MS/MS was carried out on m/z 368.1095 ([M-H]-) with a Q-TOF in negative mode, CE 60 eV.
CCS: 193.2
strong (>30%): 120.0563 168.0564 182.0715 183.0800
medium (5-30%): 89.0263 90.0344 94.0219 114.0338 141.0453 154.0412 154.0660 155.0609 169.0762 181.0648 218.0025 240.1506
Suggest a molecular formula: C16H20FN3O4S
Write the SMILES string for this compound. c1(NS(=O)(=O)c2ccc(C(=O)O)cc2F)cnn(CC(C)C)c1CC
